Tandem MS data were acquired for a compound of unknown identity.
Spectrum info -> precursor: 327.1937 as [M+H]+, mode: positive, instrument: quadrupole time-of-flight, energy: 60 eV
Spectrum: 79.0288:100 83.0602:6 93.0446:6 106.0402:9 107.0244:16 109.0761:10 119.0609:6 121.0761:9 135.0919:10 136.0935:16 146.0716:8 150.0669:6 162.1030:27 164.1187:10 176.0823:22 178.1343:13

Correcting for [M+H]+, the parent compound comes out at 327.1937 - 1.0073 = 326.1864 Da.
A 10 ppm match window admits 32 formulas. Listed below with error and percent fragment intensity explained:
C14H23FN6O2 -0.7 ppm, 94%
C15H27N4O2P -2.3 ppm, 94%
C17H22N6O +2.8 ppm, 94%
C14H26N6OS -7.5 ppm, 94%
Equal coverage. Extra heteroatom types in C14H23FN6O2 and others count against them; C17H22N6O stands (+2.8 ppm, RDBE 10).
Explained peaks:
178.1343 C10H16N3+, loss of C7H7N3O
176.0823 C9H10N3O+, loss of C8H13N3
164.1187 C9H14N3+, loss of C8H9N3O
162.1030 C9H12N3+, loss of C8H11N3O
135.0919 C8H11N2+, loss of C9H12N4O
121.0761 C7H9N2+, loss of C10H14N4O
107.0244 C5H3N2O+, loss of C12H20N4
106.0402 C5H4N3+, loss of C12H19N3O
79.0288 C4H3N2+, loss of C13H20N4O
Which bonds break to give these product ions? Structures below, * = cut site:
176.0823 *CCN(CC*)C(=O)c1cnccn1
135.0919 *c1cc(C)nc(C(C)C)n1
107.0244 *C(=O)c1cnccn1
79.0288 *c1cnccn1
The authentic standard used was 4-methyl-2-(propan-2-yl)-6-[4-(pyrazine-2-carbonyl)piperazin-1-yl]pyrimidine, C17H22N6O, SMILES Cc1cc(N2CCN(C(=O)c3cnccn3)CC2)nc(C(C)C)n1.
